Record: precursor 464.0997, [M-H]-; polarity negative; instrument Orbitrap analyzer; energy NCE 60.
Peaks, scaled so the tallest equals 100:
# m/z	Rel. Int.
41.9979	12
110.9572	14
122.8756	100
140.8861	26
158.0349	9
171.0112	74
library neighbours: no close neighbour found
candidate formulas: C16H25FN5O4PS2 (0.0 ppm), C25H23NO4S2 (+0.3 ppm), C16H21ClFN5O8 (+1.5 ppm), C12H26Cl2N7O6P (+2.3 ppm); 167 CHNOPSFCl formulas within 5 ppm
formula: C25H23NO4S2
precursor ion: C25H22NO4S2-
